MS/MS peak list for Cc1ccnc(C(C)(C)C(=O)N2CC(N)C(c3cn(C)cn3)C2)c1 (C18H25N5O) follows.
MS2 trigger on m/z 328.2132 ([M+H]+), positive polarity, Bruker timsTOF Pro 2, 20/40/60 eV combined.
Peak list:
# High [>30%]
134.0969 [C9H12N+]	328.2135 [C18H26N5O+]
# Mid [5-30%]
106.0654 [C7H8N+]	162.0917 [C10H12NO+]
# Low [<5%]
92.0495 [C6H6N+]	150.1026 [C8H12N3+]
Collision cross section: 179.3
